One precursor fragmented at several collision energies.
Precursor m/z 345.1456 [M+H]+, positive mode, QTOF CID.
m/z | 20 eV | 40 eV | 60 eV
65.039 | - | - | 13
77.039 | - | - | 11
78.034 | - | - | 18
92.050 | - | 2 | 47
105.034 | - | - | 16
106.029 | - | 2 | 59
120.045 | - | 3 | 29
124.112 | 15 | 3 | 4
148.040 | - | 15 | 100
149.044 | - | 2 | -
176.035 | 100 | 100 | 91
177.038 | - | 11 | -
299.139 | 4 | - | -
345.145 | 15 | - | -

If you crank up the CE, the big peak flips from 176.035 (C9H6NO3+) to 148.040 (C8H6NO2+).
- Key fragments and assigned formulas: 176.035 C9H6NO3+; 148.040 C8H6NO2+; 124.112 C8H14N+; 120.045 C7H6NO+; 106.029 C6H4NO+; 105.034 C7H5O+; 92.050 C6H6N+; 78.034 C5H4N+
- Give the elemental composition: C18H20N2O5
- Compound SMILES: O=C1COc2cc(C(=O)N3C(C(=O)O)CC4CCCCC43)ccc2N1
